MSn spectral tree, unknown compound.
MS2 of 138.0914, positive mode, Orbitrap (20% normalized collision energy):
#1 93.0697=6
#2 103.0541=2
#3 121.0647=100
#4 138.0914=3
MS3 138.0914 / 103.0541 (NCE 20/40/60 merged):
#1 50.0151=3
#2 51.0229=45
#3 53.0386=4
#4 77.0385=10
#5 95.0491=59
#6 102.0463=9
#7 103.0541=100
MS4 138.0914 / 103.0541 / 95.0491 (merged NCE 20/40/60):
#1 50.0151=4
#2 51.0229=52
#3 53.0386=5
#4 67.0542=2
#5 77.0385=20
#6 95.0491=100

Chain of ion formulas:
C8H12NO+, minus H5NO gives C8H7+
Ionization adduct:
[M+H]+
State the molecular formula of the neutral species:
C8H11NO
Classification:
Benzenoids > Benzene and substituted derivatives > Phenethylamines
Assigned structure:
NCCc1cccc(O)c1
Annotated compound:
m-Tyramine
